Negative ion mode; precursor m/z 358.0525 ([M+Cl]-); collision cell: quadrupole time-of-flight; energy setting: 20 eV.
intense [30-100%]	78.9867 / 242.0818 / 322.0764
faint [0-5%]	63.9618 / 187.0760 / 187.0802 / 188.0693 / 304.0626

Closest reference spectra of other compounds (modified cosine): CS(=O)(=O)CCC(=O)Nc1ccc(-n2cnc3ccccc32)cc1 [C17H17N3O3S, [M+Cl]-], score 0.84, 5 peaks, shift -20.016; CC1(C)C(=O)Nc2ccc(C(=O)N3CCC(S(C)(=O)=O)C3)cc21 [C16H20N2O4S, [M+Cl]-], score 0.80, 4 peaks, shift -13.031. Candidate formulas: C15H17NO5S (+1.1 ppm), C17H19Cl2NO (-3.9 ppm), C19H17NS2 (+8.8 ppm); 65 CHNOPSFCl formulas within 10 ppm. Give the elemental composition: C15H17NO5S. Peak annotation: 322.0764 C15H16NO5S-; 242.0818 C14H12NO3-; 78.9867 CH3O2S-. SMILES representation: CCc1ccc2occ(C(=O)NC3CS(=O)(=O)CC3O)c2c1.
